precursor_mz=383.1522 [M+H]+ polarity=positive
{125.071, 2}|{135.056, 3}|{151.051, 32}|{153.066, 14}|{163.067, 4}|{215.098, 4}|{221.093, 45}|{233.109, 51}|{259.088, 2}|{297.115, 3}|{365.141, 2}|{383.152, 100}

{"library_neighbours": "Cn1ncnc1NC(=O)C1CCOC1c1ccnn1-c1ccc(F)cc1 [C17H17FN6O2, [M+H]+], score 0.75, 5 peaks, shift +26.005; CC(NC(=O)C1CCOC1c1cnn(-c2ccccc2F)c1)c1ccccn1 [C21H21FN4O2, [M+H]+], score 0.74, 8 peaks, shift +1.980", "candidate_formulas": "C20H19FN4O3 (+2.1 ppm), C16H18N10S (+3.3 ppm), C20H27FO2S2 (+3.3 ppm), C18H29Cl2FO3 (-7.5 ppm); 114 CHNOPSFCl formulas within 10 ppm", "formula": "C20H19FN4O3", "precursor_ion": "C20H20FN4O3+", "fragments": "233.109 C13H14FN2O+; 221.093 C11H13N2O3+; 215.098 C13H12FN2+; 163.067 C9H8FN2+", "rdbe": "13", "smiles": "O=C(NCc1ccnc(O)c1)C1CCOC1c1cnn(-c2ccccc2F)c1", "instrument": "Bruker timsTOF Pro 2", "collision_energy": "20 eV", "ccs": "184.9"}
